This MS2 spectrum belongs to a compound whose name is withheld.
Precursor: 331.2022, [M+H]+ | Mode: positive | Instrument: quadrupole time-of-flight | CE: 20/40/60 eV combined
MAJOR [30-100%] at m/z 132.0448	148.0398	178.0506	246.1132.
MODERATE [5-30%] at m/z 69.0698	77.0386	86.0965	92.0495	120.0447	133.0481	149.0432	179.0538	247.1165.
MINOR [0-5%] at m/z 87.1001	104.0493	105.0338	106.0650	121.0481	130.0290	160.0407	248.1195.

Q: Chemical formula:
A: C19H26N2O3
Q: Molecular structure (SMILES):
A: O=C(COC1CCCC1)Nc1ccccc1C(=O)NC1CCCC1
Q: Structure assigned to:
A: N-cyclopentyl-2-[2-(cyclopentyloxy)acetamido]benzamide
